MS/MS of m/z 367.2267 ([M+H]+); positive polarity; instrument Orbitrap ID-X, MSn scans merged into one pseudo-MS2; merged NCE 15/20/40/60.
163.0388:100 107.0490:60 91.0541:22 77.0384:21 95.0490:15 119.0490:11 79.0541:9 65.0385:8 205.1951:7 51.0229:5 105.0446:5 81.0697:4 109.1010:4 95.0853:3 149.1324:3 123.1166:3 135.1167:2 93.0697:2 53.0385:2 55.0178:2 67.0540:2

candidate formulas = C24H30O3 (-0.2 ppm), C16H32ClFN4O2 (-1.0 ppm), C19H31ClN4O (+2.1 ppm), C18H31N4O2P (+2.6 ppm), C21H31FO4 (-3.3 ppm); 16 CHNOPSFCl formulas within 5 ppm
formula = C24H30O3
fragments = 163.0388 C9H7O3+, 95.0490 C6H7O+, 77.0384 C6H5+
diagnostic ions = 77.0384 = phenyl
class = Prenol lipids
np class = Shikimates and Phenylpropanoids > Coumarins > Simple coumarins
groups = benzene ring; prenyl
smiles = CC(C)=CCCC(C)=CCCC(C)=CCOc1ccc2ccc(=O)oc2c1
name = Umbelliprenin
main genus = Ferula
